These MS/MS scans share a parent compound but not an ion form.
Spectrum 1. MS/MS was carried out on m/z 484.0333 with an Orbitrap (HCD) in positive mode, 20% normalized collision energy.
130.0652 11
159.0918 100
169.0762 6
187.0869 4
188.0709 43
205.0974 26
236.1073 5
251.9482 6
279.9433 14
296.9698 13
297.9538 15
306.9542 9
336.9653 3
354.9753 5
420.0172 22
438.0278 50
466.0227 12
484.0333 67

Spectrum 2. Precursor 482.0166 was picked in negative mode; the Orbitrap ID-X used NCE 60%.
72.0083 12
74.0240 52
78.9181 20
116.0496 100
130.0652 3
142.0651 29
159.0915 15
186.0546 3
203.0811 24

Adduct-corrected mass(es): 483.0260 from 484.0333 as [M+H]+; 483.0239 from 482.0166 as [M-H]-.
- Proposed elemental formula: C22H18BrN3O3S
- Product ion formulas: from the [M-H]- precursor, 203.0811 C11H11N2O2-, 159.0915 C10H11N2-, 116.0496 C8H6N-, 78.9181 Br-, 74.0240 C2H4NO2-
- To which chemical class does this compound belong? Carboxylic acids and derivatives
- Annotation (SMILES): O=C(Cc1csc(-c2cccc(Br)c2)n1)NC(Cc1c[nH]c2ccccc12)C(=O)O
